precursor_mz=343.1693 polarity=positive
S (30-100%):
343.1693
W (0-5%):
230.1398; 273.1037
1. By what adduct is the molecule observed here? [M+H]+
2. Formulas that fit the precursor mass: C14H20F2N6O2 (+1.3 ppm), C17H22N6S (-1.9 ppm), C21H23FO3 (-3.2 ppm), C15H31ClO4S (-3.3 ppm); 26 CHNOPSFCl formulas within 5 ppm
3. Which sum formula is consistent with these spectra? C17H22N6S
4. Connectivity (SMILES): Cc1ncnc(N2CC3CN(c4nc(C5CC5)ns4)CC3C2)c1C
5. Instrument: Orbitrap ID-X
6. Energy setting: NCE 20%
